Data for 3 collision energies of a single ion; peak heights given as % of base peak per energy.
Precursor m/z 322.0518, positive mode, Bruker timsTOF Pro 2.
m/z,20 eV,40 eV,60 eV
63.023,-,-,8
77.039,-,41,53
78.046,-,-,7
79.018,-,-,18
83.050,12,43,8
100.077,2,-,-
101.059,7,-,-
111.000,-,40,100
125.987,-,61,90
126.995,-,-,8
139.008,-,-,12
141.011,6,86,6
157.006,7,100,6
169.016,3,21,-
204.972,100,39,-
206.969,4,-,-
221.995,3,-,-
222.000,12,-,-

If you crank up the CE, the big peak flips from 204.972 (C7H6ClO3S+) to 111.000 (C6H4Cl+).
Which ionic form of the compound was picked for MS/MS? [M+H]+. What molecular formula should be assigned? C12H16ClNO5S. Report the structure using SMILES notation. COc1ccc(S(=O)(=O)NC2CC(O)C(O)C2)cc1Cl.
